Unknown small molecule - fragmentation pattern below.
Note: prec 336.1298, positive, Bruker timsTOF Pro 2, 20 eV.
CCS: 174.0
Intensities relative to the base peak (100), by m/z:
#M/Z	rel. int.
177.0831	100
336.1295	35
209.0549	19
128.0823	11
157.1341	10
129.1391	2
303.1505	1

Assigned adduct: [M+H]+. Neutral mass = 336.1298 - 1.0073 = 335.1225 Da.
Of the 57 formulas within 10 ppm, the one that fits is C15H18FN5OS (+2.7 ppm, RDBE 9).
Assign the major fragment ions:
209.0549 C10H10FN2S+, loss of C5H9N3O
177.0831 C10H10FN2+, loss of C5H9N3OS
128.0823 C5H10N3O+, loss of C10H9FN2S
The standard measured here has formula C15H18FN5OS and structure CCn1c(CSc2nncn2CCOC)nc2c(F)cccc21.
